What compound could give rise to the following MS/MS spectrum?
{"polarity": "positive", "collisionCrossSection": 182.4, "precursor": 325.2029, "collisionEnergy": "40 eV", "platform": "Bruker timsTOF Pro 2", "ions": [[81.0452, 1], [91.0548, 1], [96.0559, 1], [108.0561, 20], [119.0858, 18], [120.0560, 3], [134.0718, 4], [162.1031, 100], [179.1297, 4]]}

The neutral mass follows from [M+H]+ as 325.2029 - 1.0073 = 324.1956 Da.
Taking C19H24N4O from the 24 candidates at 10 ppm (+1.9 ppm error, RDBE 10).
Fragment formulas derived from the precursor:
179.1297 C9H15N4+, loss of C10H10O
162.1031 C9H12N3+, loss of C10H13NO
134.0718 C7H8N3+, loss of C12H17NO
119.0858 C9H11+, loss of C10H14N4O
108.0561 C5H6N3+, loss of C14H19NO
Bond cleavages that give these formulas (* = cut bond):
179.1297 *NCC1CCCN1c1cccnn1
162.1031 *CC1CCCN1c1cccnn1
134.0718 *CCCN(*)c1cccnn1
119.0858 *Cc1cc(C)ccc1C
In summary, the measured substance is c1(C)ccc(C)c(CC(=O)NCC2CCCN2c2cccnn2)c1, of composition C19H24N4O.
